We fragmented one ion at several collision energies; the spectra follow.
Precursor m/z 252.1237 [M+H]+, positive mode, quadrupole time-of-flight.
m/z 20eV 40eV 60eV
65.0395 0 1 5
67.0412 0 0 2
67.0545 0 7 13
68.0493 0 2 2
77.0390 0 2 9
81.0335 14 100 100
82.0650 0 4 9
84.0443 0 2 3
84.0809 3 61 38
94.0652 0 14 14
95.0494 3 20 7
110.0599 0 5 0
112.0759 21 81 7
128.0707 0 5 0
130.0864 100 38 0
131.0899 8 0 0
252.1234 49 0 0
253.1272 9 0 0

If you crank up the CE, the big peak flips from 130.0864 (C6H12NO2+) to 81.0335 (C5H5O+).
1. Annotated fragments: 130.0864 C6H12NO2+, 112.0759 C6H10NO+, 95.0494 C6H7O+, 94.0652 C6H8N+, 84.0809 C5H10N+, 81.0335 C5H5O+, 67.0545 C5H7+
2. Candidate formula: C13H17NO4
3. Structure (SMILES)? O=C(O)C1CCN(C(=O)CCc2ccco2)CC1
4. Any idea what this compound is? 1-[3-(furan-2-yl)propanoyl]piperidine-4-carboxylic acid
